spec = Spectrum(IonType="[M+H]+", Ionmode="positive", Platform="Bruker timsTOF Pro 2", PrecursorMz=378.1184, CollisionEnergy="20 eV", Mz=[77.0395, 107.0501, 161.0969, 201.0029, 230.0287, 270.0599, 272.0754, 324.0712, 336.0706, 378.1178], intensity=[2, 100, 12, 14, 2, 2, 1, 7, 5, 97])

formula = C19H20FNO4S
smiles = c1cc(S(C)(=O)=O)cc(C(=O)N(Cc2cccc(O)c2)CC2CC2)c1F
